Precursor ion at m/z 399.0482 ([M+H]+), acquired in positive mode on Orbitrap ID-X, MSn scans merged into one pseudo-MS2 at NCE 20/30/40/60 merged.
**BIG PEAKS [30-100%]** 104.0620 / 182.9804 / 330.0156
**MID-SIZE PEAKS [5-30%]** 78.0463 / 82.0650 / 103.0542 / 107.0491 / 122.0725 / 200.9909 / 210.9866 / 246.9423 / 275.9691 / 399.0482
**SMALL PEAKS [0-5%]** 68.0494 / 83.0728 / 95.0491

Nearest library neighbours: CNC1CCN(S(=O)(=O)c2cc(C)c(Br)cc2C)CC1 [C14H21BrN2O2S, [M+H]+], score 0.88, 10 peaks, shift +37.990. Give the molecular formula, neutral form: C15H19BrN4O2S. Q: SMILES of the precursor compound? Cc1cc(Br)cc(C)c1S(=O)(=O)N1CCCC(n2cncn2)C1.
